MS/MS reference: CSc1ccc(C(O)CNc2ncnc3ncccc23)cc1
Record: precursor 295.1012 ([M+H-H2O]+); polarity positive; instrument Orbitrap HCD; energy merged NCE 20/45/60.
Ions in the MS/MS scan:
79.021 354
171.066 701 C9H7N4+
220.087 999
221.095 575
247.098 802 C15H11N4+
268.090 452
280.078 769 C15H12N4S+
295.101 847 C16H15N4S+
